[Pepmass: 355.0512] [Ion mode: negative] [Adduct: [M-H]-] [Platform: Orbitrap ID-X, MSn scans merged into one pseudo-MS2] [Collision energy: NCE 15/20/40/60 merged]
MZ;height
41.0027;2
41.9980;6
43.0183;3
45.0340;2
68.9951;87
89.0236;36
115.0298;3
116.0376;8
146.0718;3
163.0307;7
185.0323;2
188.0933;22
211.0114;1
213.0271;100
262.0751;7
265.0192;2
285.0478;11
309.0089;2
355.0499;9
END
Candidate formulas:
C13H10F6N2O3 (-3.0 ppm), C12H11F2N6O3P (-3.8 ppm), C18H19Cl2FS (+4.6 ppm); 76 CHNOPSFCl formulas within 5 ppm
Anyone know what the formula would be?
C13H10F6N2O3
Assign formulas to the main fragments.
116.0376 C7H4N2-; 68.9951 CF3-; 41.9980 CNO-
Structural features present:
imide, aniline nitrogen, carbamate, benzene ring, trifluoromethyl
Give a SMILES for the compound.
CCOC(=O)N1C(=O)c2ccccc2NC1(C(F)(F)F)C(F)(F)F
Name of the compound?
ethyl 4-oxo-2,2-bis(trifluoromethyl)-1H-quinazoline-3-carboxylate
